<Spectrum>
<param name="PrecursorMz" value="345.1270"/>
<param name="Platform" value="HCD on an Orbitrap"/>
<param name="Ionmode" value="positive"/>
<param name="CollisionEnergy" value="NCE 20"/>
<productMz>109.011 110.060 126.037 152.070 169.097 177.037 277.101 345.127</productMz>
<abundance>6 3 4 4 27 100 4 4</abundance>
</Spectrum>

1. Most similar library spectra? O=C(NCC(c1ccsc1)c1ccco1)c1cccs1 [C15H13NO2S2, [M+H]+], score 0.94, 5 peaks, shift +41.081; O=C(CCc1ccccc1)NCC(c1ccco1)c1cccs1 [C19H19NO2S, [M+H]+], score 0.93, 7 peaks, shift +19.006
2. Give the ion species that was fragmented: [M+H]+
3. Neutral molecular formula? C18H20N2O3S
4. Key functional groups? amide, furan, thiophene
5. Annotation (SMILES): Cc1noc(C)c1CCC(=O)NCC(c1ccsc1)c1ccco1
